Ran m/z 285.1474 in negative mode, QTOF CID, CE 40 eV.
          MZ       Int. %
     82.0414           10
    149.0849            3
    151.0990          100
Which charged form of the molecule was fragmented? [M-H]-
Neutral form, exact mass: 286.1542
Which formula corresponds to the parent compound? C14H18N6O
Annotate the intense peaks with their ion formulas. 151.0990 C7H11N4-, 82.0414 C3H4N3-
Best-matching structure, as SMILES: O=C(c1c[nH]nc1C1CC1)N1CCCC(c2nnc[nH]2)C1
